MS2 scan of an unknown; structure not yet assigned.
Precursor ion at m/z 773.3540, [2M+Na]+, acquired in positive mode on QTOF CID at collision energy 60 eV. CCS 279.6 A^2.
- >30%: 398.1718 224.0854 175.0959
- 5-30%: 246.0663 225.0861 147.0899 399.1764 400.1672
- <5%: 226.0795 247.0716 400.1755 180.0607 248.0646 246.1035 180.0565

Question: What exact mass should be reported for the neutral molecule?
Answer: 375.1826
Question: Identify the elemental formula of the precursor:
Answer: C38H52Cl2N10NaO2+
Question: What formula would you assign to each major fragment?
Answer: 398.1718 C19H26ClN5NaO+; 175.0959 C7H12N4Na+
Question: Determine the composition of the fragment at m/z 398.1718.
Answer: C19H26ClN5NaO+
Question: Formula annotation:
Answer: C19H26ClN5O
Question: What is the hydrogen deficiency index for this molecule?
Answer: 9
Question: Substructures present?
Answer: tertiary amine, benzene ring, morpholine, aryl chloride
Question: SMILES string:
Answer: CC(c1nnnn1C1CCCCC1)N1CCOC(c2ccccc2Cl)C1
